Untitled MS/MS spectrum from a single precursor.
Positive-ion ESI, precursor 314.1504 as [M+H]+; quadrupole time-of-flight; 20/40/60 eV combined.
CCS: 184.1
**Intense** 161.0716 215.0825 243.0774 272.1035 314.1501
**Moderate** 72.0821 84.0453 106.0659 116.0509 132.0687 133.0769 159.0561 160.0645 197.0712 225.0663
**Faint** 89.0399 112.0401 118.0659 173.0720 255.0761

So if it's [M+H]+, the molecule itself is 314.1504 - 1.0073 = 313.1431 Da.
Even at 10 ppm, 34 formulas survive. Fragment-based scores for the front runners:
C17H19N3O3 +1.5 ppm, 100%
C11H20N7O2P +4.8 ppm, 100%
C10H16FN9O2 +6.5 ppm, 100%
Tied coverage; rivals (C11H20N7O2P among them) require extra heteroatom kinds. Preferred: C17H19N3O3, +1.5 ppm, RDBE 10.
Breaking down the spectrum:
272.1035 C14H14N3O3+, loss of propene (C3H6)
243.0774 C13H11N2O3+, loss of C4H9N
215.0825 C12H11N2O2+, loss of C5H9NO
161.0716 C9H9N2O+, loss of C8H11NO2
84.0453 C4H6NO+, loss of C13H14N2O2
Each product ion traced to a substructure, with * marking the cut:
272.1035 *N1CC(C(=O)Nc2ccc(-c3cnco3)cc2)CC1=O
243.0774 *C(=O)CC(*)C(=O)Nc1ccc(-c2cnco2)cc1
161.0716 *Nc1ccc(-c2cnco2)cc1
Pretty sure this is N-[4-(1,3-oxazol-5-yl)phenyl]-5-oxo-1-(propan-2-yl)pyrrolidine-3-carboxamide, C17H19N3O3, SMILES CC(C)N1CC(C(=O)Nc2ccc(-c3cnco3)cc2)CC1=O.
